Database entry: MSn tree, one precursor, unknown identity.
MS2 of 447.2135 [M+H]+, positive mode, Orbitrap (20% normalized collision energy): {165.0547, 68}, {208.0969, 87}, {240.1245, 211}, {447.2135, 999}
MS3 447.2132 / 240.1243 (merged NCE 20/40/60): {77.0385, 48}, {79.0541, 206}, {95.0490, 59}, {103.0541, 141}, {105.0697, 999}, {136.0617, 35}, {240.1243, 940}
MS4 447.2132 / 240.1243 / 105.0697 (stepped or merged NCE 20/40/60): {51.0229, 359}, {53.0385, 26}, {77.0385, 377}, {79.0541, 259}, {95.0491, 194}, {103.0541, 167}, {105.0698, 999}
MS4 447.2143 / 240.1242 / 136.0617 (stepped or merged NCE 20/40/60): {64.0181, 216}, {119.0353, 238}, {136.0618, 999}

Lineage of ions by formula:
C24H27N6O3+, minus C11H13NO3 gives C13H14N5+, minus C5H5N5 gives C8H9+
C24H27N6O3+, minus C11H13NO3 gives C13H14N5+, minus C8H8 gives C5H6N5+
Determine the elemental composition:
C24H26N6O3
Candidate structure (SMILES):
COc1cc(OC)cc(C(=O)NCCn2ncc3c(NCCc4ccccc4)ncnc32)c1
